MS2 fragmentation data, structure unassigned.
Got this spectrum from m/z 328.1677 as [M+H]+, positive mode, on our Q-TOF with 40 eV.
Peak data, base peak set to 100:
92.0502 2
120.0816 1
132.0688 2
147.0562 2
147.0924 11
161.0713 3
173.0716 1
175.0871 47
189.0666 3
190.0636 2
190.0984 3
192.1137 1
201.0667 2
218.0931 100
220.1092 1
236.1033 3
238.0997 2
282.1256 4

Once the [M+H]+ adduct is accounted for, M = 328.1677 - 1.0073 = 327.1604 Da.
Formula: C15H22FN3O4, +3.0 ppm, RDBE 6 (one of 36 candidates at 10 ppm).
Main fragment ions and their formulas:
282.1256 C13H17FN3O3+, loss of ethanol (C2H6O)
175.0871 C10H11N2O+, loss of C5H12FNO3
Likely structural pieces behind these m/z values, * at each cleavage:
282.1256 *C(=O)c1[nH]c(C2CCN(C(=O)OCCF)CC2)nc1C
Record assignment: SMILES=CCOC(=O)c1[nH]c(C2CCN(C(=O)OCCF)CC2)nc1C; formula=C15H22FN3O4
